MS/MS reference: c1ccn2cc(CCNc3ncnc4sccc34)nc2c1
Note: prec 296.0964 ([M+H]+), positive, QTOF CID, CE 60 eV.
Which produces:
145.077:100
144.068:4
143.061:2
135.002:4
132.069:3
131.061:2
119.061:6
118.063:9
117.058:9
105.046:2
91.055:4
79.042:10
78.035:40
